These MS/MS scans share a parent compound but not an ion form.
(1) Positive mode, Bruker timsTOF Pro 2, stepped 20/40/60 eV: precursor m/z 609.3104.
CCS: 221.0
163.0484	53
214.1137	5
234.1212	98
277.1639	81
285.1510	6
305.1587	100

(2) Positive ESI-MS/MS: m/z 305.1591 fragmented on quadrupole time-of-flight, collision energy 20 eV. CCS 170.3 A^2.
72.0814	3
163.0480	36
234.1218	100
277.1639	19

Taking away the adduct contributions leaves 304.1516 from 609.3104 as [2M+H]+; 304.1518 from 305.1591 as [M+H]+.
Question: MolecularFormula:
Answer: C13H19F3N4O
Question: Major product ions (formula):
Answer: from the [2M+H]+ precursor, 305.1587 C13H20F3N4O+; 277.1639 C12H20F3N4+; 234.1212 C10H15F3N3+; 214.1137 C10H14F2N3+
Question: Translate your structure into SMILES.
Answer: C1CNC(=O)C(CC)N(Cc2cc(C(F)(F)F)nn2C)C1
